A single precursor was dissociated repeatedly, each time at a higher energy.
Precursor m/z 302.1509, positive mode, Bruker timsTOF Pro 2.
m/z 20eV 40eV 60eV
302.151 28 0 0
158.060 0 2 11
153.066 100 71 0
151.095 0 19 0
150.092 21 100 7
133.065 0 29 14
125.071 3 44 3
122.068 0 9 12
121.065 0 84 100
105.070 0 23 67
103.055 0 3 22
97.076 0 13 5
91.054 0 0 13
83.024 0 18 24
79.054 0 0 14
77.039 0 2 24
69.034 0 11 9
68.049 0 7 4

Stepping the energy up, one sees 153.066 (C7H9N2O2+) lose its lead to 121.065 (C8H9O+).
The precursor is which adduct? [M+H]+
Identify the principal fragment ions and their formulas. 158.060 C10H8NO+; 153.066 C7H9N2O2+; 150.092 C9H12NO+; 133.065 C9H9O+; 125.071 C6H9N2O+; 121.065 C8H9O+; 105.070 C8H9+; 103.055 C8H7+
From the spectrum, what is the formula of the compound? C16H19N3O3
Q: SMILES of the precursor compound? Cc1noc(CCCC(=O)N2CCc3ccc(O)cc3C2)n1
